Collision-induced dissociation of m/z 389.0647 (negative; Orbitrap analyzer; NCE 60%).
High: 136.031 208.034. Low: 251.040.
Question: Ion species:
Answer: [M-H]-
Question: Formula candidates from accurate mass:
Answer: C18H16ClFN4OS (+0.6 ppm), C14H15FN2O10 (+2.3 ppm), C7H19Cl2F3N8OS (-3.1 ppm), C15H14ClF3N4O3 (+3.4 ppm); 104 CHNOPSFCl formulas within 5 ppm
Question: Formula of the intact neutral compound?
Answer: C18H16ClFN4OS
Question: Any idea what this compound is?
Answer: N-[2-(4-chlorophenyl)ethyl]-2-[(5-fluoropyridin-2-yl)amino]-4-methyl-1,3-thiazole-5-carboxamide
Question: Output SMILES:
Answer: Cc1nc(Nc2ccc(F)cn2)sc1C(=O)NCCc1ccc(Cl)cc1
